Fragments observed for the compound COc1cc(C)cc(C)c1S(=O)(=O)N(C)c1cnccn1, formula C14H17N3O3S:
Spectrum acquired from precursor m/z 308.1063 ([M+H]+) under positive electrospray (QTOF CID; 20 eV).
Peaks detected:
[105.071,6] "C8H9+"
[107.086,4] "C8H11+"
[108.056,3] "C5H6N3+"
[109.064,17]
[135.081,8] "C9H11O+"
[136.088,5]
[149.097,6]
[151.076,11]
[199.043,40] "C9H11O3S+"
[213.126,3]
[244.145,9]
[308.107,100] "C14H18N3O3S+"
